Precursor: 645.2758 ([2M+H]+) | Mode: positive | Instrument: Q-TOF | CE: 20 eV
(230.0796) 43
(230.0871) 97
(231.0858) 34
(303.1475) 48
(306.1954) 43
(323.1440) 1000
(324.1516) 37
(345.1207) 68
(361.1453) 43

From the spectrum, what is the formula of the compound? C16H22N2O3S
What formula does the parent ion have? C32H45N4O6S2+
